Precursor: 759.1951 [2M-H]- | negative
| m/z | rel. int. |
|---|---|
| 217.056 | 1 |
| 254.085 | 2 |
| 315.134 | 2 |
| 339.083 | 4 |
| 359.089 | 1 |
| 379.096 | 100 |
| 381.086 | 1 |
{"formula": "C15H19F3N2O4S", "precursor_ion": "C30H37F6N4O8S2-", "rdbe": "6", "instrument": "Bruker timsTOF Pro 2", "collision_energy": "stepped 20/40/60 eV", "ccs": "256.6"}
